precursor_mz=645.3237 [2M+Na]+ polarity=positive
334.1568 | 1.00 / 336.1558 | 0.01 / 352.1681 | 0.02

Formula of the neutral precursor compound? C15H25N3O2S
Instrument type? Bruker timsTOF Pro 2
Which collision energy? 40 eV
CCS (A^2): 271.6
